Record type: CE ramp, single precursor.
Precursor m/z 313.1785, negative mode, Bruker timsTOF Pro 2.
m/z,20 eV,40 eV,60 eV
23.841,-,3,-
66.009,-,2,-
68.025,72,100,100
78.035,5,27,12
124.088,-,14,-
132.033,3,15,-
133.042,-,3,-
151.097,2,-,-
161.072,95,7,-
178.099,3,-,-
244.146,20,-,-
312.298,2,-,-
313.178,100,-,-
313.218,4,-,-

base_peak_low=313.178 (C16H21N6O-); base_peak_high=68.025 (C2H2N3-)
ADDUCT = [M-H]-
FORMULA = C16H22N6O
NAME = N-[1-(pyridin-4-yl)propyl]-3-(1H-1,2,4-triazol-1-yl)piperidine-1-carboxamide
SMILES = CCC(NC(=O)N1CCCC(n2cncn2)C1)c1ccncc1
